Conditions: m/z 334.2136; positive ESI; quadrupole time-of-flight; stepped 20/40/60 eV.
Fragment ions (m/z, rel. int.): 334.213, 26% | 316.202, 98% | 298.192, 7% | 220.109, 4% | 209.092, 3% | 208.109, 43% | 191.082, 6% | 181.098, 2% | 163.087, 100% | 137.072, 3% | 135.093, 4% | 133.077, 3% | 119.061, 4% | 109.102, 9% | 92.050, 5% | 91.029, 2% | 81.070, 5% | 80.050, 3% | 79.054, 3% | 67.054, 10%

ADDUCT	[M+H]+
FORMULA	C18H27N3O3
SMILES	O=C(NCC1(O)CCCCCC1)c1cc(N2CCOCC2)ccn1
